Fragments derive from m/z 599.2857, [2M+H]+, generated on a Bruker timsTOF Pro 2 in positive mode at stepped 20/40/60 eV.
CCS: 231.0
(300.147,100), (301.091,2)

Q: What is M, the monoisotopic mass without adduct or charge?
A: 299.1382
Q: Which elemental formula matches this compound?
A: C15H17N5O2
Q: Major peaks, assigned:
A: 300.147 C15H18N5O2+
